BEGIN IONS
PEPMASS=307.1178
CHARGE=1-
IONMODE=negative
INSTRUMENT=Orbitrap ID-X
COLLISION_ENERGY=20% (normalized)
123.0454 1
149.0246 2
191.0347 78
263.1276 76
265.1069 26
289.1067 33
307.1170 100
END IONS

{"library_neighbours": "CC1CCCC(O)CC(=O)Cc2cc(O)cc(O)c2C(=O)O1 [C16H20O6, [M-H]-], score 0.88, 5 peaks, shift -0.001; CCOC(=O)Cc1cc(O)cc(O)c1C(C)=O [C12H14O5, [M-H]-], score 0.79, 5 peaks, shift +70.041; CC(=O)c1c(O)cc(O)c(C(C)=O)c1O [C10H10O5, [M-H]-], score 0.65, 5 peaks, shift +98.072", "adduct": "[M-H]-", "formula": "C16H20O6", "fragments": "289.1067 C16H17O5-; 265.1069 C14H17O5-; 263.1276 C15H19O4-", "class": "Phenylpropanoids and polyketides > Macrolides and analogues", "np_class": "Polyketides; Macrolides", "groups": "lactone, ketone, phenol, alcohol, benzene ring", "smiles": "CC1CCCC(O)CC(=O)c2c(O)cc(O)cc2CC(=O)O1"}
